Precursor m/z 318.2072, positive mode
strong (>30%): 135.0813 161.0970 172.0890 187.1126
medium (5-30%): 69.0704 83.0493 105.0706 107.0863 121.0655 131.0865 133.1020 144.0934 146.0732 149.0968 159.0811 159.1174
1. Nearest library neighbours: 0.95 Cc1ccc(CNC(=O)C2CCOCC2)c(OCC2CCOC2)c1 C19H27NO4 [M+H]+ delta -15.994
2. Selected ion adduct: [M+H]+
3. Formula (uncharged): C19H27NO3
4. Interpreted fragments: 187.1126 C13H15O+; 172.0890 C12H12O+; 161.0970 C11H13O+; 159.0811 C11H11O+; 135.0813 C9H11O+; 133.1020 C10H13+; 105.0706 C8H9+; 83.0493 C5H7O+
5. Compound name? N-({4-methyl-2-[(oxolan-3-yl)methoxy]phenyl}methyl)cyclopentanecarboxamide
6. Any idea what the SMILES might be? Cc1ccc(CNC(=O)C2CCCC2)c(OCC2CCOC2)c1
7. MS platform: Bruker timsTOF Pro 2
8. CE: 40 eV
9. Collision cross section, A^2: 177.9
